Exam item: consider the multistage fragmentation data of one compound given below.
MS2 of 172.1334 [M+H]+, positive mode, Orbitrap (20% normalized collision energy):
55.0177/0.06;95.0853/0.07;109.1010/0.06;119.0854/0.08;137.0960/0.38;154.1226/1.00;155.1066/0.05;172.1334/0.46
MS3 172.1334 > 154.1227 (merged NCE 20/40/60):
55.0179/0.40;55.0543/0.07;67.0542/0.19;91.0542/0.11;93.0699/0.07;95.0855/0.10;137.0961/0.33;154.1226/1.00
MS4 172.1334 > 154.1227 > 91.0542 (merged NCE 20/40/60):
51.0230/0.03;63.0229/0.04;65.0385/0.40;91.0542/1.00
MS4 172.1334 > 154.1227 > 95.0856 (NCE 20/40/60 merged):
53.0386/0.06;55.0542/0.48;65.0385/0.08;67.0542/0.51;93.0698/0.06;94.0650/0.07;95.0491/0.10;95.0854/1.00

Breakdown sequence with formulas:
C9H18NO2+ -(H2O)-> C9H16NO+ -(C2H9NO)-> C7H7+
C9H18NO2+ -(H2O)-> C9H16NO+ -(C2H5NO)-> C7H11+
Formula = C9H17NO2
Smiles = NCC1(CC(=O)O)CCCCC1
Name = gabapentin
